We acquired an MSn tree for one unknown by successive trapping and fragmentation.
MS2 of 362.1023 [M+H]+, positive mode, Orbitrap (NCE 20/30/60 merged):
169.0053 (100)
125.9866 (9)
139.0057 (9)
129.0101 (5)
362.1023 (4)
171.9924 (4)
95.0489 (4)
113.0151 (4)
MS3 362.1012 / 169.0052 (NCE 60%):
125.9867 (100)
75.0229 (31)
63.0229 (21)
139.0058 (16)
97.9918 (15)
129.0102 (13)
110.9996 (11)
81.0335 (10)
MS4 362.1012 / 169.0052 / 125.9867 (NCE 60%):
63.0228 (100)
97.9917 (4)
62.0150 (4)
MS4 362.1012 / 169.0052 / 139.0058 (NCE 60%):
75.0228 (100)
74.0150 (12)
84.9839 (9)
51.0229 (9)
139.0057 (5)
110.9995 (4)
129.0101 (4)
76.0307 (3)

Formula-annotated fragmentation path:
C16H17ClN5O3+, minus C8H11N5O gives C8H6ClO2+, minus C2H3O gives C6H3ClO+
Determine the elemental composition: C16H16ClN5O3
Putative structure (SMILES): COc1ccc(Cl)cc1C(=O)Nc1nnc(-c2ccnn2C(C)C)o1
